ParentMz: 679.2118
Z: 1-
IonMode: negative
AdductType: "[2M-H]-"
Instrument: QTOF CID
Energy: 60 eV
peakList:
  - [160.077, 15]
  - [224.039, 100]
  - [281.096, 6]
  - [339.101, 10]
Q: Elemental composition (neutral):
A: C15H20N2O5S
Q: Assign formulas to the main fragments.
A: 281.096 C13H17N2O3S-; 224.039 C10H10NO3S-; 160.077 C10H10NO-
Q: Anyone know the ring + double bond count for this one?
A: 7
Q: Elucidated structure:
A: c1(S(=O)(=O)N(CCC)CC(=O)O)ccc2c(c1)CCCC(=O)N2
